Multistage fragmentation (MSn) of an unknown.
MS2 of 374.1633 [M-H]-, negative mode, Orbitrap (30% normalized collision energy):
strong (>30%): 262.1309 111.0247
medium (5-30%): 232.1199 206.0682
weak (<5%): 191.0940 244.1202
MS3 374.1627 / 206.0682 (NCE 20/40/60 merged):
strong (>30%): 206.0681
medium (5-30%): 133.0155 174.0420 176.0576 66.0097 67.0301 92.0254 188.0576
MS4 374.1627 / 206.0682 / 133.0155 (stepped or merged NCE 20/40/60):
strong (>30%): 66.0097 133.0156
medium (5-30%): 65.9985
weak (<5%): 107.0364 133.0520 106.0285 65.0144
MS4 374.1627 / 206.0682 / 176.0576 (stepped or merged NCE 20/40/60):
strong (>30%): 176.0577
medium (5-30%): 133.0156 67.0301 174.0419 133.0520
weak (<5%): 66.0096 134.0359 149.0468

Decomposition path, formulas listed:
C18H21FN5O3-, minus C10H13FO gives C8H8N5O2-, minus C3H7NO gives C5HN4O-
C18H21FN5O3-, minus C10H13FO gives C8H8N5O2-, minus CH2O gives C7H6N5O-
Q: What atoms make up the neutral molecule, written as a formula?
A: C18H22FN5O3
Q: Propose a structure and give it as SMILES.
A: CC(C)(C)n1ncc2c(=O)[nH]c(NCC(O)COc3ccc(F)cc3)nc21
